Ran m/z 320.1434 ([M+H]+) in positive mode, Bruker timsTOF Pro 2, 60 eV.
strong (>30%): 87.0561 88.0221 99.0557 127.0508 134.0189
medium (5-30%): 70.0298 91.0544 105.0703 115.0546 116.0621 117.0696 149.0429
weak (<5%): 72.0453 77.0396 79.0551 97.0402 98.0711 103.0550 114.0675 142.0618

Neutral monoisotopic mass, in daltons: 319.1354
Can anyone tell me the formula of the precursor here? C16H22N3O2S+
Which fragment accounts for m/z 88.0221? C3H6NS+
Indicative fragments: 91.0544 = benzyl/tropylium
Write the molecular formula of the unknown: C16H21N3O2S
Inferred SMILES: CC1SCCN(CC(=O)N2CCNC2=O)C1c1ccccc1
Proper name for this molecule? 1-[2-(2-methyl-3-phenylthiomorpholin-4-yl)acetyl]imidazolidin-2-one
